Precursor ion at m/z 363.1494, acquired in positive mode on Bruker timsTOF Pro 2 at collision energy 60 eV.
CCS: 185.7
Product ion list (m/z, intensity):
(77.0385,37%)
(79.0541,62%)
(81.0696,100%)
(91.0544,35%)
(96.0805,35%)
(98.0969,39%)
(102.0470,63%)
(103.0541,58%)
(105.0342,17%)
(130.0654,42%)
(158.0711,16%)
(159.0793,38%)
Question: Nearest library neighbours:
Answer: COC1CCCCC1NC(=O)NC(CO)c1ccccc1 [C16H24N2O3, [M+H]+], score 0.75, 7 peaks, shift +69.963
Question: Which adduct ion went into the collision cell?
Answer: [M+H]+
Question: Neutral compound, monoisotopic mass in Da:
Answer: 362.1413
Question: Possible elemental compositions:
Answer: C17H22N4O3S (+2.4 ppm), C11H25Cl2FN6O2 (+5.8 ppm), C11H27N2O9P (-9.1 ppm); 93 CHNOPSFCl formulas within 10 ppm
Question: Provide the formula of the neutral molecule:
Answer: C17H22N4O3S
Question: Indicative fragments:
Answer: 77.0385 = phenyl
Question: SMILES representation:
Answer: CS(=O)(=O)C1CCCCC1NC(=O)Cn1cc(-c2ccccc2)nn1
